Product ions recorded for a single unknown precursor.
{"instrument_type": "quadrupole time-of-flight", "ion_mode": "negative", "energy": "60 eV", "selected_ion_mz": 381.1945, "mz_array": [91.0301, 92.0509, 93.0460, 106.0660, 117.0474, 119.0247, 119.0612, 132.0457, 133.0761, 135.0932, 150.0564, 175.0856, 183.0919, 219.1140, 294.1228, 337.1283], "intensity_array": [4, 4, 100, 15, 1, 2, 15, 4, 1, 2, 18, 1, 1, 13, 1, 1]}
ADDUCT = [M-H]-
NEUTRAL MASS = 382.2005
PRECURSOR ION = C21H25N4O3-
FORMULA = C21H26N4O3
GROUPS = amide; aniline nitrogen; benzene ring; pyridine; morpholine
SMILES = Cc1ccc(NC(=O)c2cccnc2NC(C)C)cc1C(=O)N1CCOCC1
